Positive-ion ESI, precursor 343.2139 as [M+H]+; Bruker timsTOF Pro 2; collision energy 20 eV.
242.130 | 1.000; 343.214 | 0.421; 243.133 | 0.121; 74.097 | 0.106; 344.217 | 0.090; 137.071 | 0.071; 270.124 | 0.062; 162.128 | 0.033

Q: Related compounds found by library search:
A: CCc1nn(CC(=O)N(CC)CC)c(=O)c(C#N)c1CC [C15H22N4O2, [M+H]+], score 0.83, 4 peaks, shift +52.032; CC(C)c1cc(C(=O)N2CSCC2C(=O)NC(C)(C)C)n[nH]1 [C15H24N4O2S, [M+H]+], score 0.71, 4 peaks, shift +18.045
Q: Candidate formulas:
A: C19H26N4O2 (+3.1 ppm), C19H34OS2 (+4.4 ppm), C13H31ClN4O4 (+9.5 ppm); 32 CHNOPSFCl formulas within 10 ppm
Q: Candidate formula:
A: C19H26N4O2
Q: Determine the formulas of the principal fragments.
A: 242.130 C14H16N3O+, 137.071 C7H9N2O+, 74.097 C4H12N+
Q: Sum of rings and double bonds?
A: 9
Q: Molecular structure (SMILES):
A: CCN(CC)C(=O)C(NC(=O)c1cc(C)nn1CC)c1ccccc1
Q: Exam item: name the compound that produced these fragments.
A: N,N-diethyl-2-[(1-ethyl-3-methyl-1H-pyrazol-5-yl)formamido]-2-phenylacetamide
